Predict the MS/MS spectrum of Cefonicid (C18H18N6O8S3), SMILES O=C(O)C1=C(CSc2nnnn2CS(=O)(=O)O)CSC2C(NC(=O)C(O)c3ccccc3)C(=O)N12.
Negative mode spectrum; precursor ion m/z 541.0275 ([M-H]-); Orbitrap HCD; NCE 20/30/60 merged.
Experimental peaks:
- Large [30-100%]: 72.986, 79.957, 80.965, 194.964, 262.006, 497.036, 541.026
- Medium [5-30%]: 69.009, 73.970, 102.997, 132.971, 134.987, 135.982, 193.957, 208.043, 305.978
- Small [0-5%]: 57.975, 74.007, 190.050, 217.061
